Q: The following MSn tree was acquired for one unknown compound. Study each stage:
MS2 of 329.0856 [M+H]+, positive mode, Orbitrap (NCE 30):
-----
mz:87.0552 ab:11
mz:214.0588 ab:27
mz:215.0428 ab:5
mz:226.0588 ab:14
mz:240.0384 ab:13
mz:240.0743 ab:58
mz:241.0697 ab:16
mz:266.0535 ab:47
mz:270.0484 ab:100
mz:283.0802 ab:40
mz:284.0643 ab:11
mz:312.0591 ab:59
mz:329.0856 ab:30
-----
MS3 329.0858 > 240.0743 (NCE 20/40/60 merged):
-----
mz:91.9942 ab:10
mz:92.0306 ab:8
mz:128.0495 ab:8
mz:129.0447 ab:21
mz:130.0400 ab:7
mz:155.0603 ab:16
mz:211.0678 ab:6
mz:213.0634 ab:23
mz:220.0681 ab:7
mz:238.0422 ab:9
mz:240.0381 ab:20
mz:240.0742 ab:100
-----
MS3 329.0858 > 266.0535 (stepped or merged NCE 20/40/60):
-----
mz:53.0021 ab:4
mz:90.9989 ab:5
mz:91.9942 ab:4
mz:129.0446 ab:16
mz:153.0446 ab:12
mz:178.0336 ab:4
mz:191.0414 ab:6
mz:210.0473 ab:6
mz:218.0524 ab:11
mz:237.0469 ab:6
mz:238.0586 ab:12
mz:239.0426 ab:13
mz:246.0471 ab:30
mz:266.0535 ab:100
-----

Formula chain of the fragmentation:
C13H12F3N4O3+ -(C2H3NO3)-> C11H9F3N3+
C13H12F3N4O3+ -(CH5NO2)-> C12H7F3N3O+
Determine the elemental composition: C13H11F3N4O3. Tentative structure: NC(=O)CC(Nc1nc(C(F)(F)F)nc2ccccc12)C(=O)O.
